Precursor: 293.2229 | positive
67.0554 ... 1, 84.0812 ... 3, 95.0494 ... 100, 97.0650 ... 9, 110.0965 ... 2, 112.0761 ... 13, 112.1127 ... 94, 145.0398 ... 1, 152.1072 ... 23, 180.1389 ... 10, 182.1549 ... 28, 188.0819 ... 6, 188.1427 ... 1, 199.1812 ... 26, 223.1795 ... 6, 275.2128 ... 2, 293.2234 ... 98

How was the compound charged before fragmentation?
[M+H]+
Assigned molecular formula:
C17H28N2O2
Which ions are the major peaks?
199.1812 C11H23N2O+; 182.1549 C11H20NO+; 180.1389 C11H18NO+; 152.1072 C9H14NO+; 112.1127 C7H14N+; 112.0761 C6H10NO+; 97.0650 C6H9O+; 95.0494 C6H7O+
Structure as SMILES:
CCC1CN(C(=O)C(C)C)CCC1NCc1occc1C
Instrument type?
Bruker timsTOF Pro 2
Energy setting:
20 eV
CCS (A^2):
172.2
